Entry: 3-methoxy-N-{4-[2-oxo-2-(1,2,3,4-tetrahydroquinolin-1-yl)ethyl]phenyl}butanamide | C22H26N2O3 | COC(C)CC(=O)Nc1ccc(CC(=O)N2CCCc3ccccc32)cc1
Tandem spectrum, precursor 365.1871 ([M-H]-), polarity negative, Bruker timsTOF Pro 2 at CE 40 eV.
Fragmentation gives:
'130.0657' '9'
'132.0444' '7'
'132.0820' '91'
'158.0256' '100'
'205.1106' '18'
'265.1348' '27'
'333.1617' '14'
'365.1883' '24'
